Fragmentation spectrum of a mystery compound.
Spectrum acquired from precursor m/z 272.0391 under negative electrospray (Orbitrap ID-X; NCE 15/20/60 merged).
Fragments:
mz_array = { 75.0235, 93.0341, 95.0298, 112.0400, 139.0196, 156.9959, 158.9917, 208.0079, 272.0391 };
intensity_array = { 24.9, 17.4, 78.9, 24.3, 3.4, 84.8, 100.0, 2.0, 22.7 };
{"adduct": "[M-H]-", "formula": "C11H12FNO4S", "rdbe": "6", "groups": "carboxylic acid; sulfonamide; benzene ring; pyrrolidine; aryl fluoride", "smiles": "O=C(O)C1CCCN1S(=O)(=O)c1ccccc1F"}
